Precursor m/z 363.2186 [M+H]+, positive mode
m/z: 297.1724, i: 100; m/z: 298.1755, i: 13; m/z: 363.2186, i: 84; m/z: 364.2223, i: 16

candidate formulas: C22H26N4O (+1.8 ppm), C14H27F5N4O (+2.3 ppm), C19H30N4OS (-7.5 ppm); 37 CHNOPSFCl formulas within 10 ppm
formula: C22H26N4O
fragments: 297.1724 C17H21N4O+
name: N-(2-methyl-5-{5H,6H,7H,8H,9H-[1,2,4]triazolo[4,3-a]azepin-3-yl}phenyl)bicyclo[2.2.1]hept-5-ene-2-carboxamide
smiles: C1CCc2nnc(-c3ccc(C)c(NC(=O)C4CC5C=CC4C5)c3)n2CC1
instrument: Bruker timsTOF Pro 2
collision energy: 20 eV
ccs: 195.0
